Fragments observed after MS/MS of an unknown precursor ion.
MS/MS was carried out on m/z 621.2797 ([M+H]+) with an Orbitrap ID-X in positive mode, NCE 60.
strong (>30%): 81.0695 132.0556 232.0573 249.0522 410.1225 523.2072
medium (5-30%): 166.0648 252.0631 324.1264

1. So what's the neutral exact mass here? 620.2723
2. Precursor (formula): C33H36F3N6O3+
3. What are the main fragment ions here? 523.2072 C27H26F3N6O2+; 410.1225 C21H15F3N5O+; 132.0556 C7H6N3+; 81.0695 C6H9+
4. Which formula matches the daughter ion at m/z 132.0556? C7H6N3+
5. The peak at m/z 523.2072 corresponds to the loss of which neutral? C6H10O
6. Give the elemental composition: C33H35F3N6O3
7. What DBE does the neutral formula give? 18
8. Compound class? Organoheterocyclic compounds / Benzimidazoles
9. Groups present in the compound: amide, alcohol, benzene ring, imidazole, pyrazole, trifluoromethyl
10. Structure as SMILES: CC(C)CCNC(=O)c1ccc2c(c1)nc(Nc1n[nH]c3ccc(-c4ccccc4OC(F)(F)F)cc13)n2C1CCC(O)CC1
11. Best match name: IRAK inhibitor 4
